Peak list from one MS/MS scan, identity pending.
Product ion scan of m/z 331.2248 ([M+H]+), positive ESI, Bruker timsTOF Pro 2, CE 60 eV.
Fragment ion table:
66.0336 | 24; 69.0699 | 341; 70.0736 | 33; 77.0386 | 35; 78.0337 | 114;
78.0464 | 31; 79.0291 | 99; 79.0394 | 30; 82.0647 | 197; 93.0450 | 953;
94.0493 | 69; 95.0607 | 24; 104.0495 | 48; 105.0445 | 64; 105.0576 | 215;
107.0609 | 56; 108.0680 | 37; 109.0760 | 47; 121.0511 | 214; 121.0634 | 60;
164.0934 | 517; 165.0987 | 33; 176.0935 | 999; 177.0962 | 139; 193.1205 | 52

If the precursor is [M+H]+, then M = 331.2248 - 1.0073 = 330.2175 Da.
Candidates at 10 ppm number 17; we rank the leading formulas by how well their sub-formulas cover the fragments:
C17H26N6O +2.2 ppm, 93%
C15H31N4O2P -2.8 ppm, 87%
C14H27FN6O2 -1.3 ppm, 53%
C16H30N2O5 +6.2 ppm, 53%
Fragment-based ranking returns C17H26N6O; error = +2.2 ppm, RDBE = 8.
Major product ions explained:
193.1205 C8H13N6+, loss of C9H14O
176.0935 C8H10N5+, loss of C9H17NO
164.0934 C7H10N5+, loss of C10H17NO
121.0634 C8H9O+, loss of C9H18N6
121.0511 C5H5N4+, loss of C12H22N2O
105.0576 C7H7N+, loss of C10H20N5O
82.0647 C5H8N+, loss of C12H19N5O
78.0337 C5H4N+, loss of C12H23N5O
69.0699 C5H9+, loss of C12H18N6O
Cleaved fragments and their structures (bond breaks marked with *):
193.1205 *NCc1nnc2ccc(N(C)C)nn12
176.0935 *Cc1nnc2ccc(N(C)C)nn12
164.0934 *c1nnc2ccc(N(C)C)nn12
121.0511 *c1ccc2nnc(*)n2n1
The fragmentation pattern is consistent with CC(C)CC1(C(=O)NCc2nnc3ccc(N(C)C)nn23)CCC1, formula C17H26N6O.
